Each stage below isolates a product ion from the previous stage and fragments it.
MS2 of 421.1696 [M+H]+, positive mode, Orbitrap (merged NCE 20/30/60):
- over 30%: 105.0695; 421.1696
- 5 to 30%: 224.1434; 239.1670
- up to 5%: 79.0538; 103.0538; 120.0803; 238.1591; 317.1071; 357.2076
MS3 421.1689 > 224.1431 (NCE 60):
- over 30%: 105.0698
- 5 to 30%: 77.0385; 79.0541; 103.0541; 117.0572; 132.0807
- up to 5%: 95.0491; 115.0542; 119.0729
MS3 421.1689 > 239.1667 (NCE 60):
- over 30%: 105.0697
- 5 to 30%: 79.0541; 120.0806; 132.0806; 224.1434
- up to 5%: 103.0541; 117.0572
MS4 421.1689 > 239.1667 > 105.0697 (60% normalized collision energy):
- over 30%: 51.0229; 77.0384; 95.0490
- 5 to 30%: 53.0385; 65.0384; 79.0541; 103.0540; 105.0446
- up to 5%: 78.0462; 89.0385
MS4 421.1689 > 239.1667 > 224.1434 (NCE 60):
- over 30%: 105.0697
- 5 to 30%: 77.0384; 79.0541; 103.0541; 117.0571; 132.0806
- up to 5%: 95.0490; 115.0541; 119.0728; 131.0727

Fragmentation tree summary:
C23H25N4O2S+ -(C7H7N3O2S)-> C16H18N+
C23H25N4O2S+ -(C6H4N3O2S)-> C17H21N+ -(C9H12N)-> C8H9+
C23H25N4O2S+ -(C6H4N3O2S)-> C17H21N+ -(CH3)-> C16H18N+
1. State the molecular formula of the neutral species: C23H24N4O2S
2. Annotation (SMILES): Cc1ccccc1CN(c1ccc(C(C)C)cc1)S(=O)(=O)c1cccn2cnnc12
